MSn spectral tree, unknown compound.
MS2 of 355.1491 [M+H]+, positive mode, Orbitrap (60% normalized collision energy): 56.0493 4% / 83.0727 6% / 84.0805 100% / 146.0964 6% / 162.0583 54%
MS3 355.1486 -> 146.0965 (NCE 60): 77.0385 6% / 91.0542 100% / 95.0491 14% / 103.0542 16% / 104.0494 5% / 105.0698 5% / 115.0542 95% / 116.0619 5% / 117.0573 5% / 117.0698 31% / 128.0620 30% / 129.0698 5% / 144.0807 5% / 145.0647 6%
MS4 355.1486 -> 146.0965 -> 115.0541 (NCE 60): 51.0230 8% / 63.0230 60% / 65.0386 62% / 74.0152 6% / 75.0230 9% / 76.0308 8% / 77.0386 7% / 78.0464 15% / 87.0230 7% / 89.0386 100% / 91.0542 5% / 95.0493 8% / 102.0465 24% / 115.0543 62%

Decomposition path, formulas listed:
C17H24FN2O3S+ -(C7H12FNO3S)-> C10H12N+ -(CH5N)-> C9H7+
Q: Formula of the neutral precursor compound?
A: C17H23FN2O3S
Q: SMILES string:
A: CS(=O)(=O)N1CCCCC1C(=O)N1CCC(F)(c2ccccc2)C1
Q: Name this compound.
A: 2-(3-fluoro-3-phenylpyrrolidine-1-carbonyl)-1-methanesulfonylpiperidine
